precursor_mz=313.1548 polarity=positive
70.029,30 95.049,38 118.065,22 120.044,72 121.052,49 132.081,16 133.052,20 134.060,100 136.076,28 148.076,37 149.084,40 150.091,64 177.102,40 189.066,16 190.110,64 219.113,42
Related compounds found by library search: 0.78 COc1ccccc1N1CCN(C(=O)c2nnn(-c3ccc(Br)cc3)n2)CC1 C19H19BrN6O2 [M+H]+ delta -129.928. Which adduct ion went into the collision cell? [M+H]+. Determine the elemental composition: C18H20N2O3. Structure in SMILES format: COc1ccccc1N1CCN(C(=O)Oc2ccccc2)CC1. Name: phenyl 4-(2-methoxyphenyl)piperazine-1-carboxylate. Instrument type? Orbitrap ID-X. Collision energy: NCE 60.
